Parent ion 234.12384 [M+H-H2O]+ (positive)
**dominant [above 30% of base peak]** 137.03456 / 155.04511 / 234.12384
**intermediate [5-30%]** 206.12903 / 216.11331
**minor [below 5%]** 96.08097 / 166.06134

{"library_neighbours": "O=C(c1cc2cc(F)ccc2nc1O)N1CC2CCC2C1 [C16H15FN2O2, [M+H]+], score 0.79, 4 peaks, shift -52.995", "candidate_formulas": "C12H17N3O3 (+0.5 ppm), C7H18ClN7O (+4.0 ppm), C9H18FN3O4 (-4.0 ppm); 4 CHNOPSFCl formulas within 5 ppm", "formula": "C12H17N3O3", "fragments": "216.11331 C12H14N3O+, 206.12903 C11H16N3O+, 137.03456 C6H5N2O2+", "smiles": "CC1CCN(C(=O)c2c(C(=O)O)cnn2C)CC1", "instrument": "Orbitrap ID-X", "collision_energy": "NCE 20"}
